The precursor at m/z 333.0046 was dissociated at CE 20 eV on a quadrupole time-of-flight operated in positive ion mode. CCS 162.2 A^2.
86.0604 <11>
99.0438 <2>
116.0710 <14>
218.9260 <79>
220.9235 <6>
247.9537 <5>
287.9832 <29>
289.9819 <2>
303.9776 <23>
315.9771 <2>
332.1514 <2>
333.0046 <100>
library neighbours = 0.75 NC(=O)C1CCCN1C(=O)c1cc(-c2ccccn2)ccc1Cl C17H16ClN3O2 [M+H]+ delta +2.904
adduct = [M+H]+
formula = C12H11BrF2N2O2
fragments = 303.9776 C11H9BrF2NO2+, 287.9832 C11H9BrF2NO+, 247.9537 C8H5BrF2NO+, 218.9260 C7H2BrF2O+, 86.0604 C4H8NO+
smiles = CC1(C(N)=O)CN(C(=O)c2cc(F)cc(Br)c2F)C1
